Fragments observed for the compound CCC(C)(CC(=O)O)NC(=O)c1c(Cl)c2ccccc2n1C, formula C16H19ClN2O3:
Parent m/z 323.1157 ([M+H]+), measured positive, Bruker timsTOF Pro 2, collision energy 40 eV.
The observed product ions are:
strong (>30%): 192.022
medium (5-30%): 123.001 164.027 166.043
weak (<5%): 97.065 131.074
Ion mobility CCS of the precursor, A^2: 171.4
